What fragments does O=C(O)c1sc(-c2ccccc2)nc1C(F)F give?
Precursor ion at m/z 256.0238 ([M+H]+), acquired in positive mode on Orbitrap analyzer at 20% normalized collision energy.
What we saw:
256.0235 (100, C11H8F2NO2S+), 216.0113 (26, C11H6NO2S+), 188.0163 (13, C10H6NOS+)
